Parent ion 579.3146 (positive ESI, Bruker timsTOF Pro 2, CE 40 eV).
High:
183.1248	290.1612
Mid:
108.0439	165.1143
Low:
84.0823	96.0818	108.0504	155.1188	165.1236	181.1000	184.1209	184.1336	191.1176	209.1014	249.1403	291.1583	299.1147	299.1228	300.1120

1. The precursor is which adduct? [2M+H]+
2. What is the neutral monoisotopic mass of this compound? 289.1539
3. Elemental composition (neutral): C14H19N5O2
4. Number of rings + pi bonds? 8
5. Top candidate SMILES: Cc1cc[nH]c1C(=O)N1CCCC(O)(Cn2ccnn2)C1
